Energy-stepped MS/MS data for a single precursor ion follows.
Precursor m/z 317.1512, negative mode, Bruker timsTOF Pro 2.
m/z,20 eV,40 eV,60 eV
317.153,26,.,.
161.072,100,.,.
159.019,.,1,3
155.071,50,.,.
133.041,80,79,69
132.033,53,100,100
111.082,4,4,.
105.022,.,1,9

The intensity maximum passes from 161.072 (C9H9N2O-) at low energy to 132.033 (C7H4N2O-) at high energy.
{"adduct": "[M-H]-", "fragments": "161.072 C9H9N2O-; 155.071 C8H11O3-; 133.041 C7H5N2O-; 132.033 C7H4N2O-", "formula": "C17H22N2O4", "smiles": "CCOc1ccc(C#N)cc1NC(=O)CC(CC)(CC)C(=O)O"}
